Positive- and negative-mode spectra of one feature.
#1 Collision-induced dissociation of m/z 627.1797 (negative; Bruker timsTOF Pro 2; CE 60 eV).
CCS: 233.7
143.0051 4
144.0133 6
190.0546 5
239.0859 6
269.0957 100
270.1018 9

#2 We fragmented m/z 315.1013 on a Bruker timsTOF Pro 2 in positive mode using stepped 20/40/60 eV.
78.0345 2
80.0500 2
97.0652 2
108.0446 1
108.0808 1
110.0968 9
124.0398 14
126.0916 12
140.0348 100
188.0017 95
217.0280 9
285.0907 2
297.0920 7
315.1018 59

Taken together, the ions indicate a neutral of 314.0935 from 627.1797 as [2M-H]-; 314.0940 from 315.1013 as [M+H]+.
1. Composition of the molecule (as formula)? C13H18N2O5S
2. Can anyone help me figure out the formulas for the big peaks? from the [M+H]+ precursor, 217.0280 C7H9N2O4S+; 188.0017 C6H6NO4S+; 126.0916 C7H12NO+; 124.0398 C6H6NO2+; 110.0968 C7H12N+
3. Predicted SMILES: Cn1cc(S(=O)(=O)N2CCC3(CCOC3)C2)cc1C(=O)O
